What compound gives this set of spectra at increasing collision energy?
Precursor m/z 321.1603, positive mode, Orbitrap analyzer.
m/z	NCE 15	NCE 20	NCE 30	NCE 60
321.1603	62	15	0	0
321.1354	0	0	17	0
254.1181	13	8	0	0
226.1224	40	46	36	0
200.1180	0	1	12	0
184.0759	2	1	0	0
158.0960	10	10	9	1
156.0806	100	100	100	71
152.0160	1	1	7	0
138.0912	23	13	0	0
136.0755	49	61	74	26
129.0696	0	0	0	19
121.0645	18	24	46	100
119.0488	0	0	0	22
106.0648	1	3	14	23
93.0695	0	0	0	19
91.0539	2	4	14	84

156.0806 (C11H10N+) is most intense at low collision energy but is overtaken by 121.0645 (C8H9O+) at high collision energy.
Adduct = [M+H]+
Fragments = 254.1181 C16H16NO2+, 226.1224 C15H16NO+, 156.0806 C11H10N+, 138.0912 C8H12NO+, 136.0755 C8H10NO+, 121.0645 C8H9O+, 119.0488 C8H7O+, 106.0648 C7H8N+
Formula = C20H20N2O2
Smiles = O=C(NCCc1ccc(O)cc1)C(c1ccccc1)n1cccc1
Name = N-[2-(4-hydroxyphenyl)ethyl]-2-phenyl-2-(1H-pyrrol-1-yl)acetamide
